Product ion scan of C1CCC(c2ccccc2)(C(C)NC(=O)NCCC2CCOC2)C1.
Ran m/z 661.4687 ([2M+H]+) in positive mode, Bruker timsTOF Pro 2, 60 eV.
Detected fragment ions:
69.0695[2%]
91.0524[3%]
98.0971[5%]
99.0806[5%]
105.0707[8%]
116.1067[100%]
142.0869[3%]
190.1615[3%]
CCS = 265.2
